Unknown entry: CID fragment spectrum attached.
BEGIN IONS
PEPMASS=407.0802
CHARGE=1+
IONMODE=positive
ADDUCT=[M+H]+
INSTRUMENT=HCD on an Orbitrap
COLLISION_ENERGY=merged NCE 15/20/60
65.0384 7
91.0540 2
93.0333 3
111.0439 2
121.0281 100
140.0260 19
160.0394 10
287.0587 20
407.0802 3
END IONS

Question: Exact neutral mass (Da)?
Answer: 406.0720
Question: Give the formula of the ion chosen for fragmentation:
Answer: C22H16ClN2O4+
Question: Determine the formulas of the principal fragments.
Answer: 287.0587 C15H12ClN2O2+; 160.0394 C9H6NO2+; 140.0260 C7H7ClN+; 121.0281 C7H5O2+; 93.0333 C6H5O+; 65.0384 C5H5+
Question: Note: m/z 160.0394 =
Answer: C9H6NO2+
Question: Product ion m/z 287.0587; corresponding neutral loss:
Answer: C7H4O2
Question: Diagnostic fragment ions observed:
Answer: 91.0540 = benzyl/tropylium
Question: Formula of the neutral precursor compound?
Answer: C22H15ClN2O4
Question: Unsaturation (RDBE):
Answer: 16
Question: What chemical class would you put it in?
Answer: Benzenoids > Benzene and substituted derivatives > Anilides
Question: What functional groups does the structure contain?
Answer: amide; imide; phenol; benzene ring; aryl chloride
Question: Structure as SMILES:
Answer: O=C(Nc1ccc(Cl)cc1CN1C(=O)c2ccccc2C1=O)c1ccccc1O
Question: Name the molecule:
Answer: CPPHA
